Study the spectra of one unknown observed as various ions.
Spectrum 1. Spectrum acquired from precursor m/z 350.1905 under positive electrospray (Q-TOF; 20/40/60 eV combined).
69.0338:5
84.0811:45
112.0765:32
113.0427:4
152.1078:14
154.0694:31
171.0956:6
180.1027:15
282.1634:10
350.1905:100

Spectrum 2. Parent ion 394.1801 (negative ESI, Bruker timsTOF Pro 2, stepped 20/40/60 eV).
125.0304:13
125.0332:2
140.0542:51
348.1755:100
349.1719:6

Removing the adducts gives 349.1832 from 350.1905 as [M+H]+; 349.1819 from 394.1801 as [M+HCOO]-.
Q: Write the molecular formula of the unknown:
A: C18H27N3O2S
Q: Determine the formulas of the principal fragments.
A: from the [M+H]+ precursor, 180.1027 C10H14NO2+; 154.0694 C8H12NS+; 152.1078 C9H14NO+; 112.0765 C6H10NO+; 84.0811 C5H10N+
Q: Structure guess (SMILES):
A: CC(C)(C)c1csc(CNC(=O)C2CCCN(C(=O)C3CC3)C2)n1
